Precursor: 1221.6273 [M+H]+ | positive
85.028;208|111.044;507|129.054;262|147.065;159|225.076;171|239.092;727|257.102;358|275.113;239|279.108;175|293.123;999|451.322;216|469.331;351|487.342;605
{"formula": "C59H96O26", "class": "Terpene glycosides", "groups": "ester, alcohol, glycoside", "smiles": "CC1OC(OC2C(O)COC(OC3C(C)OC(OC4C(OC(=O)C56CCC(C)(C)CC5C5=CCC7C8(C)CC(O)C(OC9OC(C)C(O)C(O)C9O)C(C)(CO)C8CCC7(C)C5(C)CC6O)OC(C)C(O)C4O)C(O)C3O)C2O)C(O)C(O)C1O", "reported_from": "Bellis perennis, Aster bellidiastrum", "instrument": "Orbitrap ID-X", "collision_energy": "20% (normalized)"}
